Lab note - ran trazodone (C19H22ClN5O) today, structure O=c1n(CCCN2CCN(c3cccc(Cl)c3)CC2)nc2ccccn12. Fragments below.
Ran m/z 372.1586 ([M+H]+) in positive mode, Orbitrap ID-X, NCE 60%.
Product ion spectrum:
**strong, above 30% of base peak** 148.050 [C7H6N3O+], 176.082 [C9H10N3O+]
**medium, 5-30%** 96.044, 133.076 [C8H9N2+], 148.087 [C8H10N3+]
**weak, below 5%** 78.034 [C5H4N+], 93.044, 105.044, 121.076, 135.042
